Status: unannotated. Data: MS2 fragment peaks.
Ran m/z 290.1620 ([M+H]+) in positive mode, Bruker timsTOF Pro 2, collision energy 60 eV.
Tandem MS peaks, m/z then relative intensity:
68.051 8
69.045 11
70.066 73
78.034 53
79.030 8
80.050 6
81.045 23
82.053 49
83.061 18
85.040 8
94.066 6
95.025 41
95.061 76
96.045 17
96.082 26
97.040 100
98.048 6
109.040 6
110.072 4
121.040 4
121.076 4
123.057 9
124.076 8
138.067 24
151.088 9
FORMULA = C14H19N5O2
SMILES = CCc1nc(C2CCCN2C(=O)CCn2ccnc2)no1
